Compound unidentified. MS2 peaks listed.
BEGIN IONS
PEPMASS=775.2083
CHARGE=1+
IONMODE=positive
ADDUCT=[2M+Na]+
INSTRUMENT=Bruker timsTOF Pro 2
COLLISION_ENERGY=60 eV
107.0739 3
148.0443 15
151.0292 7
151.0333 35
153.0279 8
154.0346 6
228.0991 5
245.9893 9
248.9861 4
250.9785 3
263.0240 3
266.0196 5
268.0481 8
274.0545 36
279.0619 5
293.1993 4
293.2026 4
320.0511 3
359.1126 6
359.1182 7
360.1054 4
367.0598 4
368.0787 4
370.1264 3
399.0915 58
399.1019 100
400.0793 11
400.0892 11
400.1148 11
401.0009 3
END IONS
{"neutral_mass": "376.1093", "fragments": "107.0739 C7H9N+", "formula": "C18H20N2O5S", "rdbe": "10", "groups": "carboxylic acid, amide, aniline nitrogen, sulfonamide, benzene ring", "smiles": "Cc1cccc(NS(=O)(=O)c2cccc(C(=O)NCC(C)C(=O)O)c2)c1"}
